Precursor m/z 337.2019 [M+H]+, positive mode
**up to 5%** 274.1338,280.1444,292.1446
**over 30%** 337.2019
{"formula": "C20H24N4O", "fragments": "292.1446 C18H18N3O+", "neutral_losses": "C2H7N (dimethylamine or ethylamine) to 292.1446", "smiles": "CCN1CCc2c(cccc2NC(=O)c2cc(C)nc(C3CC3)n2)C1", "instrument": "Orbitrap ID-X", "collision_energy": "NCE 20%"}
